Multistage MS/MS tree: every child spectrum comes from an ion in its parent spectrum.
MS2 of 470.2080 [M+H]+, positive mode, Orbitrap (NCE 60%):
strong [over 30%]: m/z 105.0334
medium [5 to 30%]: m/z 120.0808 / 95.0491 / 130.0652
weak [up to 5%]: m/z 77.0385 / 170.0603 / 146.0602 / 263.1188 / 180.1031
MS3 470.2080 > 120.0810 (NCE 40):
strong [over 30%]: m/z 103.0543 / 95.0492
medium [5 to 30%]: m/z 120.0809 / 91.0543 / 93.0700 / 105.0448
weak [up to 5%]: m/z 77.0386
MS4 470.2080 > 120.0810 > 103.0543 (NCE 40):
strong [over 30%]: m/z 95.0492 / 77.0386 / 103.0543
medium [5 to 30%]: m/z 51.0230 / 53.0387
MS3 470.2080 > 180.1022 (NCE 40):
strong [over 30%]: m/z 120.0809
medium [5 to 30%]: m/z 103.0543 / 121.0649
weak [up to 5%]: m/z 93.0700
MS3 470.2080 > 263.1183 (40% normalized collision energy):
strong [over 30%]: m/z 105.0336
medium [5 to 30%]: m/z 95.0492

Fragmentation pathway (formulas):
C28H28N3O4+ -(C20H18N2O4)-> C8H10N+ -(H3N)-> C8H7+
C28H28N3O4+ -(C18H14N2O2)-> C10H14NO2+
C28H28N3O4+ -(C11H13NO3)-> C17H15N2O+
formula: C28H27N3O4
smiles: COC(=O)C(Cc1ccccc1)NC(=O)C(Cc1c[nH]c2ccccc12)NC(=O)c1ccccc1
